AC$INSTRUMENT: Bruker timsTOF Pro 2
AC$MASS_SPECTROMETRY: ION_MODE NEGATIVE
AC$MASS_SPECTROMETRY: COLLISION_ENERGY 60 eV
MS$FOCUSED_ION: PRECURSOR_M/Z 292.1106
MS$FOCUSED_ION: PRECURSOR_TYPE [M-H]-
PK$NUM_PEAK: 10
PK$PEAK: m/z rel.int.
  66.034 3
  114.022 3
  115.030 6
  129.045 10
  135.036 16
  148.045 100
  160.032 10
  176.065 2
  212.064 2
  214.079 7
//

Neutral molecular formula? C14H16FN3O3
SMILES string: COC(=O)C1CC(O)CN1Cc1nc2c(F)cccc2[nH]1
